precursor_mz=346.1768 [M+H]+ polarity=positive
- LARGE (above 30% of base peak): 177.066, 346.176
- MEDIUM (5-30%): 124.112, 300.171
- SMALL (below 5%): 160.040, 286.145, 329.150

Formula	C18H23N3O4
Fragments	300.171 C17H22N3O2+, 177.066 C9H9N2O2+, 124.112 C8H14N+
Smiles	NC(=O)NCc1ccc(C(=O)N2C(C(=O)O)CC3CCCCC32)cc1
Instrument	Bruker timsTOF Pro 2
Collision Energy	20 eV
Ccs	176.6
